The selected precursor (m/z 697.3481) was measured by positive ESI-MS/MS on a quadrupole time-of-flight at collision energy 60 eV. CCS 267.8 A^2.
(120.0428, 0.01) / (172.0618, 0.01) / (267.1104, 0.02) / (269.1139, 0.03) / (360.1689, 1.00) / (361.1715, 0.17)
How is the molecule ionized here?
[2M+Na]+
Proposed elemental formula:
C20H23N3O2
Annotate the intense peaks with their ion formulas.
360.1689 C20H23N3NaO2+
Predicted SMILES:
c1cccc(CC2(C(=O)NCCc3ccccn3)CCN(C)C2=O)c1
